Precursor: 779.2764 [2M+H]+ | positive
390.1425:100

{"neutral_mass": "389.1351", "formula": "C20H18F3N3O2", "fragments": "390.1425 C20H19F3N3O2+", "instrument": "Bruker timsTOF Pro 2", "collision_energy": "20 eV", "ccs": "261.5"}
